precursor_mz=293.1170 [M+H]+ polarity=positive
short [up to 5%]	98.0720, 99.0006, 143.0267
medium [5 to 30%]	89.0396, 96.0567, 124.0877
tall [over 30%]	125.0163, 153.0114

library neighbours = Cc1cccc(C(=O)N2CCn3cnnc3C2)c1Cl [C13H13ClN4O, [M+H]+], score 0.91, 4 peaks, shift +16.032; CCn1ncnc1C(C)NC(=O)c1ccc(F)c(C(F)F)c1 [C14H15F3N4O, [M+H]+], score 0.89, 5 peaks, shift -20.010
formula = C14H17ClN4O
diagnostic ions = 125.0163 = chlorobenzyl
smiles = CCn1ncnc1C(C)NC(=O)c1cc(C)cc(Cl)c1
instrument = Bruker timsTOF Pro 2
collision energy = 40 eV
ccs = 172.6
